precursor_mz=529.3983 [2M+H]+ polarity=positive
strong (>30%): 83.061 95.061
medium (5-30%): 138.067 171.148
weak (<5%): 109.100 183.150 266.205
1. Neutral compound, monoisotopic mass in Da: 264.1950
2. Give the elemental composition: C14H24N4O
3. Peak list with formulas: 183.150 C10H19N2O+, 171.148 C9H19N2O+, 138.067 C6H8N3O+, 95.061 C5H7N2+, 83.061 C4H7N2+
4. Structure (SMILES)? Cc1n[nH]cc1CNC(=O)NCC1CCC(C)CC1
5. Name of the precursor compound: 3-[(3-methyl-1H-pyrazol-4-yl)methyl]-1-[(4-methylcyclohexyl)methyl]urea
6. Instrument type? Bruker timsTOF Pro 2
7. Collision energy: 60 eV
8. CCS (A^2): 242.2
